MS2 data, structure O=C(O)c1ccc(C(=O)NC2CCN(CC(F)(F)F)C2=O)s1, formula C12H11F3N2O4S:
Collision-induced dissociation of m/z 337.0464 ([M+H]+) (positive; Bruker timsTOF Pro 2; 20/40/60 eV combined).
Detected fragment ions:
tall [>30%]: 154.9804
medium [5-30%]: 337.0478 [C12H12F3N2O4S+] / 319.0365 [C12H10F3N2O3S+] / 166.0483 [C6H7F3NO+] / 110.9907
short [<5%]: 146.0420 / 82.9957
CCS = 169.9
